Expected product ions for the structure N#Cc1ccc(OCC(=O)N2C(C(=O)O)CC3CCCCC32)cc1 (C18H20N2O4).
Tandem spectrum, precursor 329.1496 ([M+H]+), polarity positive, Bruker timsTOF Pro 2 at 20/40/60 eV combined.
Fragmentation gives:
Dominant (>30%) | 102.034 [C7H4N+],283.145 [C17H19N2O2+]
Intermediate (5-30%) | 79.055 [C6H7+],107.085 [C8H11+],124.112 [C8H14N+],132.045 [C8H6NO+],255.149 [C16H19N2O+],329.150 [C18H21N2O4+]
CCS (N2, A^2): 255.2
